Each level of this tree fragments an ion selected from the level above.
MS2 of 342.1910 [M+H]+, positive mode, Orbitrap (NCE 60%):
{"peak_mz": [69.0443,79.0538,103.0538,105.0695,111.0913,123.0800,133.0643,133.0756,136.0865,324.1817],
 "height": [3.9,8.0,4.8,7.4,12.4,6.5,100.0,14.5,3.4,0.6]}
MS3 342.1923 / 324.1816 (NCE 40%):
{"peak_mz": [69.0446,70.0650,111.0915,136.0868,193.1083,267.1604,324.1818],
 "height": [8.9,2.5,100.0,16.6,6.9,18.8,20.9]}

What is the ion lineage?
C18H24N5O2+, minus H2O gives C18H22N5O+
Formula	C18H23N5O2
Smiles	CCc1ccc(C(=O)NCc2nc(OC)nc(N3CCCC3)n2)cc1
